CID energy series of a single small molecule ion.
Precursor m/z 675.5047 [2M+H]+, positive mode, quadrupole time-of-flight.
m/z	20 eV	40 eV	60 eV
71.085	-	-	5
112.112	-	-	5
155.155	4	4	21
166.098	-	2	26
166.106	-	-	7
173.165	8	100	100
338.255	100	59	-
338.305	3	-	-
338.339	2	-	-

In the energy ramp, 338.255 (C17H32N5O2+) starts as the base peak and 173.165 (C9H21N2O+) ends as it.
Give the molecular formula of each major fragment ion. 338.255 C17H32N5O2+, 173.165 C9H21N2O+, 166.098 C8H12N3O+, 155.155 C9H19N2+
What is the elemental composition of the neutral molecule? C17H31N5O2
Candidate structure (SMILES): CCn1nc(C)c(NC(=O)N2CCN(CC(C)(C)O)CC2C)c1C
